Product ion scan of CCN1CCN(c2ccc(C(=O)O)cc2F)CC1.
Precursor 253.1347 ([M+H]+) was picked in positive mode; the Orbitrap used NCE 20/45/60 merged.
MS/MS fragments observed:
44.0493 18 C2H6N+
56.0492 3 C3H6N+
72.0804 40 C4H10N+
84.0804 6 C5H10N+
91.0539 17
95.0487 3 C6H7O+
117.0570 7 C8H7N+
118.0648 7 C8H8N+
136.0554 7 C8H7FN+
137.0632 4 C8H8FN+
138.0711 13 C8H9FN+
166.0298 5 C8H5FNO2+
182.0611 40 C9H9FNO2+
194.0612 3 C10H9FNO2+
207.0317 5
253.1344 100 C13H18FN2O2+
